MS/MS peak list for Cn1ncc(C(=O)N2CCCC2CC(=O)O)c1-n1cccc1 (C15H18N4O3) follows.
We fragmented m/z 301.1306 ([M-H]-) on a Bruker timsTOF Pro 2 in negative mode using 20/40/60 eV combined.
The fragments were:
Major (> 30 %): 146.0719 [C8H8N3-]; 257.1414 [C14H17N4O-]
Moderate (5–30 %): 66.0326; 79.0296 [C4H3N2-]; 301.1299 [C15H17N4O3-]
Minor (≤ 5 %): 190.1013
CCS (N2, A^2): 175.5
